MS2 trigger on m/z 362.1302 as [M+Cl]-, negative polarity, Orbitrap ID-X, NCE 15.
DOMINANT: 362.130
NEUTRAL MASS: 327.1617
CANDIDATE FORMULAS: C15H25N3O3S (-2.6 ppm), C15H22F5NO (-4.1 ppm), C15H22FN3O4 (+4.2 ppm); 18 CHNOPSFCl formulas within 5 ppm
FORMULA: C15H25N3O3S
RDBE: 5
